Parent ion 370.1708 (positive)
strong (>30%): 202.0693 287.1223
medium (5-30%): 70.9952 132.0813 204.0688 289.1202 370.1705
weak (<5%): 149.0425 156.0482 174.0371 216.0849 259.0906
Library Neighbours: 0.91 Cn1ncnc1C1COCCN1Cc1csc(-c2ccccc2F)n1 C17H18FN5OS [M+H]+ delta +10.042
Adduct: [M+H]+
Formula: C19H23N5OS
Fragments: 287.1223 C16H19N2OS+, 259.0906 C14H15N2OS+, 202.0693 C12H12NS+
Groups: tertiary amine; benzene ring; morpholine; thiazole
Smiles: CCc1ccc(-c2nc(CN3CCOCC3c3ncnn3C)cs2)cc1
Instrument: Bruker timsTOF Pro 2
Collision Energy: 20/40/60 eV combined
Ccs: 188.3
